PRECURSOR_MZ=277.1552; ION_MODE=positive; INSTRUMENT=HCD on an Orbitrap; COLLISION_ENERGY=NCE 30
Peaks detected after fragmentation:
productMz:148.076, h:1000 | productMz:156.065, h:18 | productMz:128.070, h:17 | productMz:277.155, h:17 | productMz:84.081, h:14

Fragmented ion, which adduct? [M+H]+. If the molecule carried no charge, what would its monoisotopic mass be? 276.1474. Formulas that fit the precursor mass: C8H20N8OS (-0.6 ppm), C15H20N2O3 (+1.9 ppm), C12H21FN2O4 (-2.2 ppm), C13H22F2N2S (+2.7 ppm); 6 CHNOPSFCl formulas within 5 ppm. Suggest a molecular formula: C15H20N2O3. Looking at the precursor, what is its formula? C15H21N2O3+. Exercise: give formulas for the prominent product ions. 148.076 C9H10NO+. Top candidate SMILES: CN(C)c1ccc(C(=O)N2CCC(C(=O)O)CC2)cc1.
